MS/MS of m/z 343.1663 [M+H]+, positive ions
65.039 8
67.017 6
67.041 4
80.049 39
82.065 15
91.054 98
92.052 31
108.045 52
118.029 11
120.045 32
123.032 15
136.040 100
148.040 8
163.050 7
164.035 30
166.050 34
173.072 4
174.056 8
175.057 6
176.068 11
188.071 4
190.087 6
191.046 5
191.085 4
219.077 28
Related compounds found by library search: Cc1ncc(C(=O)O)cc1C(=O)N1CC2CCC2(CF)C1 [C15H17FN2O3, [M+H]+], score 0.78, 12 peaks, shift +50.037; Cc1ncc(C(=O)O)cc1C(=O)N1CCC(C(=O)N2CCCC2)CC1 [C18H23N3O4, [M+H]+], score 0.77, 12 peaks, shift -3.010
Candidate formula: C19H22N2O4
Equivalents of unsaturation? 10
Write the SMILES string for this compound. N(Cc1ccccc1)(CC(C)(C)O)C(=O)c1cc(C(=O)O)cnc1C
Known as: 5-[benzyl(2-hydroxy-2-methylpropyl)carbamoyl]-6-methylpyridine-3-carboxylic acid
MS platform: Bruker timsTOF Pro 2
CE: 60 eV
CCS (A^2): 181.0
